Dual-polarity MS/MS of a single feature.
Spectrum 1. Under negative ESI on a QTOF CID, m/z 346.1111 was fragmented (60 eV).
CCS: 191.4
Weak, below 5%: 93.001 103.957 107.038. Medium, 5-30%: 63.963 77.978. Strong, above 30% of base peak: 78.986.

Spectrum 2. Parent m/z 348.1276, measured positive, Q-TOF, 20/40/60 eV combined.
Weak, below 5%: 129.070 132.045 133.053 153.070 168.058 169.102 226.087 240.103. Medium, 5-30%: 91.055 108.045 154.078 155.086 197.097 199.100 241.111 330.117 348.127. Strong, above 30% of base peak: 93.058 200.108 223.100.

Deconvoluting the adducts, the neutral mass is 347.1184 from 346.1111 as [M-H]-; 347.1203 from 348.1276 as [M+H]+.
Formula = C18H21NO4S
Fragments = from the [M+H]+ precursor, 330.117 C18H20NO3S+, 241.111 C15H15NO2+, 200.108 C13H14NO+, 154.078 C12H10+, 93.058 C6H7N+
Smiles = CCCS(=O)(=O)CC(=O)Nc1ccc(Oc2cccc(C)c2)cc1
